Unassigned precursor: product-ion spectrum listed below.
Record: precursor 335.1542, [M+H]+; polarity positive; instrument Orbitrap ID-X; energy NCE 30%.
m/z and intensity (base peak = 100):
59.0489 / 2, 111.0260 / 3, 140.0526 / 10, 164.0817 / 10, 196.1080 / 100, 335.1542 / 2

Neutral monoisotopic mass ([M+H]+): 335.1542 - 1.0073 = 334.1469 Da
Mass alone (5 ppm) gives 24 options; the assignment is C16H22N4O2S, error +1.7 ppm, RDBE 8.
Breaking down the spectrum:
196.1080 C9H14N3O2+, loss of C7H9NS
164.0817 C8H10N3O+, loss of C8H13NOS
140.0526 C7H10NS+, loss of C9H13N3O2
111.0260 C6H7S+, loss of C10H16N4O2
Bond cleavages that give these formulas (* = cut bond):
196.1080 *C(=O)Nc1c(C)nn(CCOC)c1C
164.0817 *CCn1nc(C)c(NC(*)=O)c1C
140.0526 *N1CCc2sccc2C1
Correct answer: COCCn1nc(C)c(NC(=O)N2CCc3sccc3C2)c1C with formula C16H22N4O2S
